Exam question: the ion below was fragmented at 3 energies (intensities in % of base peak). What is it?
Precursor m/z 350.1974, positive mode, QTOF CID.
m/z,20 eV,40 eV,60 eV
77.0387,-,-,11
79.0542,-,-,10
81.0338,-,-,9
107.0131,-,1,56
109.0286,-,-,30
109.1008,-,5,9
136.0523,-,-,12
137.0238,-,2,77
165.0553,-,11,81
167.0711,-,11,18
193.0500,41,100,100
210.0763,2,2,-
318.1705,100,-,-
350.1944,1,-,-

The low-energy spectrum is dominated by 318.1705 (C18H24NO4+), the high-energy spectrum by 193.0500 (C10H9O4+).
1. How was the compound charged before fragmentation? [M+H]+
2. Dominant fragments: 318.1705 C18H24NO4+, 193.0500 C10H9O4+, 167.0711 C9H11O3+, 165.0553 C9H9O3+, 137.0238 C7H5O3+, 136.0523 C8H8O2+, 109.0286 C6H5O2+, 107.0131 C6H3O2+
3. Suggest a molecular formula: C19H27NO5
4. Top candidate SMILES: c1c(C(=O)NCC2(OC)CCC(C)CC2)cc(OC)c2c1OCCO2
5. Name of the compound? 8-methoxy-N-[(1-methoxy-4-methylcyclohexyl)methyl]-2,3-dihydro-1,4-benzodioxine-6-carboxamide
